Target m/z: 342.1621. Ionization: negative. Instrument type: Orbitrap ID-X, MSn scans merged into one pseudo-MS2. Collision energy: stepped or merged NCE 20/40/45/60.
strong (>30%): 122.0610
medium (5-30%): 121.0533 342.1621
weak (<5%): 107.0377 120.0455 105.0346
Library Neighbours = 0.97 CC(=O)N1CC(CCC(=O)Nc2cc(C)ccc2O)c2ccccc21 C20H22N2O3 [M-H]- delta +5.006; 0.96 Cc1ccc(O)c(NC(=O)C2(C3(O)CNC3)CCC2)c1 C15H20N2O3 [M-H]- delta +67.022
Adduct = [M-H]-
Formula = C19H22FN3O2
Fragments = 122.0610 C7H8NO-, 121.0533 C7H7NO-, 107.0377 C6H5NO-
Name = 2-[4-(4-fluorophenyl)-1-piperazinyl]-N-(2-hydroxy-5-methylphenyl)acetamide
Smiles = Cc1ccc(O)c(NC(=O)CN2CCN(c3ccc(F)cc3)CC2)c1
